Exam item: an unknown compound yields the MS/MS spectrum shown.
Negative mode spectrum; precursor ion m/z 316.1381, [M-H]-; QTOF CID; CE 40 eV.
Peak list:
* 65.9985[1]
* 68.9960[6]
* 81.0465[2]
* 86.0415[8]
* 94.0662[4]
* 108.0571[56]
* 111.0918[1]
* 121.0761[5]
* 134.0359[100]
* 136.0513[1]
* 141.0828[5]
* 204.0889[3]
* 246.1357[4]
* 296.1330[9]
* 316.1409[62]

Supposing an [M-H]- ion, M works out to 316.1381 + 1.0073 = 317.1454 Da.
Filtering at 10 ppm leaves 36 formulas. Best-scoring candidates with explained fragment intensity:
C15H24FNO3S -2.3 ppm, 92%
C13H18F3N5O -3.1 ppm, 100%
C13H23F4NOS +5.4 ppm, 91%
C11H20FN7OS +6.2 ppm, 95%
m/z 68.9960 -> CF3- (from C13H18F3N5O); no match within C11H20FN7OS.
The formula C13H18F3N5O best accounts for the observed fragments, at -3.1 ppm and RDBE 6.
Annotated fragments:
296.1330 C13H16F2N5O-, loss of hydrogen fluoride (FH)
246.1357 C12H16N5O-, loss of CHF3
141.0828 C7H10FN2-, loss of C6H7F2N3O
134.0359 C6H4N3O-, loss of C7H13F3N2
121.0761 C7H9N2-, loss of C6H8F3N3O
108.0571 C5H6N3-, loss of C8H11F3N2O
94.0662 C6H8N-, loss of C7H9F3N4O
86.0415 C4H5FN-, loss of C9H12F2N4O
68.9960 CF3-, loss of C12H17N5O
We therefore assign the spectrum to n1ccc(NC(=O)N2CCN(CC(F)(F)F)C(C)C2)c(C)n1, a compound of formula C13H18F3N5O.
